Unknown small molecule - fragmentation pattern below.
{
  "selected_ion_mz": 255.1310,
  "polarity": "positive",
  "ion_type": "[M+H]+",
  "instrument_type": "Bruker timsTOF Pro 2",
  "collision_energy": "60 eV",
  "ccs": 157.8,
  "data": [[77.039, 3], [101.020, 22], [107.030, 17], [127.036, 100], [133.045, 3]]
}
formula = C13H16F2N2O
smiles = NC(=O)NCC1(c2ccc(F)cc2F)CCCC1
